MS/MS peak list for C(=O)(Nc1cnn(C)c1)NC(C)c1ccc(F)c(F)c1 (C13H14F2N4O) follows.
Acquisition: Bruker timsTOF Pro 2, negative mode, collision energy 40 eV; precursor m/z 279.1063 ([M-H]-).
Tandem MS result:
mass;Relative intensity;Annotation
81.033;119;
93.012;46;
93.016;48;
96.059;38;
113.021;999;C6H3F2-
167.020;310;
Ion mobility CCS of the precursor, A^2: 167.2
